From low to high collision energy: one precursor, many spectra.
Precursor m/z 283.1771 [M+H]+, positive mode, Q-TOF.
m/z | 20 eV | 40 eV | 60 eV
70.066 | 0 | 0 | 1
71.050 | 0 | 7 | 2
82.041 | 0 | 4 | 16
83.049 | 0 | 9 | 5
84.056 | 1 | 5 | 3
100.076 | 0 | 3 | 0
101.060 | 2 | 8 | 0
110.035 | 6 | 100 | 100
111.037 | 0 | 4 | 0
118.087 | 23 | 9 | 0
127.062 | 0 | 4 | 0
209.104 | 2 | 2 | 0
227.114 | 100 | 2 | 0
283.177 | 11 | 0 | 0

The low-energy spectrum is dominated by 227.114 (C9H15N4O3+), the high-energy spectrum by 110.035 (C4H4N3O+).
Q: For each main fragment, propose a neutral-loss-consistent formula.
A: 227.114 C9H15N4O3+, 118.087 C5H12NO2+, 110.035 C4H4N3O+, 82.041 C3H4N3+
Q: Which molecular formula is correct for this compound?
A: C13H22N4O3
Q: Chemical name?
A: 3-(1-tert-butyl-1H-pyrazol-4-yl)-1-[3-(hydroxymethyl)oxolan-3-yl]urea
Q: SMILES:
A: CC(C)(C)n1cc(NC(=O)NC2(CO)CCOC2)cn1
